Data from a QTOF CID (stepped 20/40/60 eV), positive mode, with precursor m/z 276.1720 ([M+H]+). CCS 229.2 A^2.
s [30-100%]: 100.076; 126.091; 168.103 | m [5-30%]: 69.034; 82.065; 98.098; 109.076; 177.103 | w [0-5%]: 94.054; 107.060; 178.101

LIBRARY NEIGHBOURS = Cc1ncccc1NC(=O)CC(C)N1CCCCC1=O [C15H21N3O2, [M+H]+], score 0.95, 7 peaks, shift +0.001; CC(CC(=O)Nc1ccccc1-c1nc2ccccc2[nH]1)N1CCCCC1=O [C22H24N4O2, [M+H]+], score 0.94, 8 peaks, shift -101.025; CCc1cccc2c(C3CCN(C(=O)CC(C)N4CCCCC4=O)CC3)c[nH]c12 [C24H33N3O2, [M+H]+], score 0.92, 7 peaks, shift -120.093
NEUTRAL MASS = 275.1634
FORMULA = C15H21N3O2
GROUPS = amide; lactam; pyridine
SMILES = n1ccccc1N(C)C(=O)CC(C)N1CCCCC1=O
NAME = N-methyl-3-(2-oxopiperidin-1-yl)-N-(pyridin-2-yl)butanamide
